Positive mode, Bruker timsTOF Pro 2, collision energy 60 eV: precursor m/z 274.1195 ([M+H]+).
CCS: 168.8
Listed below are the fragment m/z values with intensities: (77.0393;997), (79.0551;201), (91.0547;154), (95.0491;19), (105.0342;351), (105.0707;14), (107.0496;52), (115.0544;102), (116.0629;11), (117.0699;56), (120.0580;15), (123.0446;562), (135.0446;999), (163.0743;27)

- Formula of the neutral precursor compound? C14H15N3O3
- Please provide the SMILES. Oc1cc(NCc2ccc3c(c2)OCCCO3)ncn1
- Identify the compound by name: 6-{[(3,4-dihydro-2H-1,5-benzodioxepin-7-yl)methyl]amino}pyrimidin-4-ol
